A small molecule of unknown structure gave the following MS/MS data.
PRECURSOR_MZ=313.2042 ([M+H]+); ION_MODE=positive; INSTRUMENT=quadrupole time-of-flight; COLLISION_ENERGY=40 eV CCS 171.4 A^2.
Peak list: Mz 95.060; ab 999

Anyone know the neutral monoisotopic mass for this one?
312.1962
What's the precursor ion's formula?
C15H26FN4O2+
Determine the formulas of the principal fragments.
95.060 C5H7N2+
Give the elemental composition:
C15H25FN4O2
Index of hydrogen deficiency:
5
Resolved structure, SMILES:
CCOCC(=O)N(C)CC1CC(F)CN1Cc1cnn(C)c1
What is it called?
2-ethoxy-N-{[(2S,4S)-4-fluoro-1-[(1-methyl-1H-pyrazol-4-yl)methyl]pyrrolidin-2-yl]methyl}-N-methylacetamide
